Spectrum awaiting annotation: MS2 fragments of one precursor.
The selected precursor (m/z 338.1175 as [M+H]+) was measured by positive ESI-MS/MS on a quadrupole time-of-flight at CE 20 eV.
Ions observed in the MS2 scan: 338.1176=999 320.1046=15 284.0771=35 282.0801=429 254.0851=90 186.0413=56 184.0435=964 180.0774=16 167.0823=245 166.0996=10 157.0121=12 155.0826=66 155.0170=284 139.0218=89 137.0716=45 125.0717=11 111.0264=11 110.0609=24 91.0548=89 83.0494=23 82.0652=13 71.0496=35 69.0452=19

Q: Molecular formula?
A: C15H19N3O4S
Q: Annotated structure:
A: N(CC1CCOC1c1nc(C)no1)S(=O)(=O)c1ccccc1C
